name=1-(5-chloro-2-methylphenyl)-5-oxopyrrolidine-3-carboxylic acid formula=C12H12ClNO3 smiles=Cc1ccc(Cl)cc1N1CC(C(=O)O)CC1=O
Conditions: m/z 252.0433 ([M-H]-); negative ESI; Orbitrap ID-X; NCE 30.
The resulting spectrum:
strong (>30%): 99.0083 [C4H3O3-] 208.0531 [C11H11ClNO-]
medium (5-30%): 55.0184 [C3H3O-] 67.0184 [C4H3O-] 140.0268 [C7H7ClN-] 166.0060 [C8H5ClNO-] 222.0324 [C11H9ClNO2-]
weak (<5%): 252.0431 [C12H11ClNO3-]
